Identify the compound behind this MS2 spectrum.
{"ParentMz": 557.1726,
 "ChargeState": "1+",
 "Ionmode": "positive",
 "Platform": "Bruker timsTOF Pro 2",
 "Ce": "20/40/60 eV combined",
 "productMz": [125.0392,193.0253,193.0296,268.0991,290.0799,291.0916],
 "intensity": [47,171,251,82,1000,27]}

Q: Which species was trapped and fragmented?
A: [2M+Na]+
Q: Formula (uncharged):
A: C13H14FNO4
Q: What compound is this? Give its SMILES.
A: O=C(O)CN(C(=O)COc1ccccc1F)C1CC1
